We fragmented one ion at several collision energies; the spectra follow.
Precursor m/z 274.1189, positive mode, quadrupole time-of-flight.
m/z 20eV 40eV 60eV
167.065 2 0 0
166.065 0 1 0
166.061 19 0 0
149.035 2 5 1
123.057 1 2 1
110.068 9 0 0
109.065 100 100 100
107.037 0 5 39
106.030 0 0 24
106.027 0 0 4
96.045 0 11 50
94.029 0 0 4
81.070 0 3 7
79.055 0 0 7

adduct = [M+H]+
fragments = 166.061 C7H8N3O2+; 109.065 C7H9O+; 107.037 C6H5NO+; 106.030 C6H4NO+
formula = C14H15N3O3
smiles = Cc1cc(CNc2nnc(-c3ccoc3C)o2)c(C)o1
